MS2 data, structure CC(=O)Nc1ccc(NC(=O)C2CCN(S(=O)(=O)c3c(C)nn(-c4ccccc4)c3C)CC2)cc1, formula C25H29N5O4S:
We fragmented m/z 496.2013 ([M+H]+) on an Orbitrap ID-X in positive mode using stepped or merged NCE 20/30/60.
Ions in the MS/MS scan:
82.0649 <30%> (C5H8N+)
106.0649 <9%> (C7H8N+)
118.0650 <84%> (C8H8N+)
171.0917 <18%> (C11H11N2+)
173.1073 <27%> (C11H13N2+)
201.1022 <19%> (C12H13N2O+)
235.0538 <100%> (C11H11N2O2S+)
244.1444 <13%> (C14H18N3O+)
318.1271 <62%> (C16H20N3O2S+)
324.1013 <12%> (C14H18N3O4S+)
346.1216 <50%> (C17H20N3O3S+)
496.2001 <50%> (C25H30N5O4S+)
